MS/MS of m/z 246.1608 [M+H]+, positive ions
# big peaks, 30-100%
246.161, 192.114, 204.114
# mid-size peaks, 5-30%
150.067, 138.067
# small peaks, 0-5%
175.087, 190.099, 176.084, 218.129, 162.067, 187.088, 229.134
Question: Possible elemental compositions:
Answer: C14H19N3O (+2.9 ppm), C12H24NO2P (-3.8 ppm), C13H24ClNO (-4.6 ppm); 6 CHNOPSFCl formulas within 10 ppm
Question: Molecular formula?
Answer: C14H19N3O
Question: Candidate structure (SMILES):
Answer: C1(CN(CC2CC2)c2cc(C(N)=O)ccn2)CC1
Question: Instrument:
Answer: Bruker timsTOF Pro 2
Question: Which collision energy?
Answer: 20 eV
Question: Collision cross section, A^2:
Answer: 159.5
